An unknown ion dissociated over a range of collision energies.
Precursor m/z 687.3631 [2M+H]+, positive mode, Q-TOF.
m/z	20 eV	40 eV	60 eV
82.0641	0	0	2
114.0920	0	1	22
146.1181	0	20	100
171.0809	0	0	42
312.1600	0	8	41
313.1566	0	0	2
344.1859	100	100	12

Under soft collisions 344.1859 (C20H26NO4+) leads; under hard collisions 146.1181 (C7H16NO2+) leads.
fragments	344.1859 C20H26NO4+; 312.1600 C19H22NO3+; 171.0809 C12H11O+; 146.1181 C7H16NO2+; 114.0920 C6H12NO+
formula	C20H25NO4
smiles	COCC1CC(OC)CN1C(=O)Cc1cccc2ccc(OC)cc12
